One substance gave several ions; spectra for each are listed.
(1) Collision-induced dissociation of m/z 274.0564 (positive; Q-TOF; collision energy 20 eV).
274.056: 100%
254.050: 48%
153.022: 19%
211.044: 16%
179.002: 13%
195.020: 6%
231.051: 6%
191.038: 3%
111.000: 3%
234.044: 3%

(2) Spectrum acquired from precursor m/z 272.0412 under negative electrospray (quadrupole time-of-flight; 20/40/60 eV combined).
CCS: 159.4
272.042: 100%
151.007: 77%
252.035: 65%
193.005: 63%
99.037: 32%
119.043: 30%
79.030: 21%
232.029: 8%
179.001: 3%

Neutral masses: 273.0491 from 274.0564 as [M+H]+, 273.0485 from 272.0412 as [M-H]-.
formula: C11H10ClF2N3O
fragments: from the [M-H]- precursor, 252.035 C11H8ClFN3O-; 232.029 C11H7ClN3O-; 193.005 C8H4ClN3O-; 179.001 C8H4ClN2O-; 151.007 C7H4ClN2-
smiles: CC(F)(F)CNc1nnc(-c2cccc(Cl)c2)o1
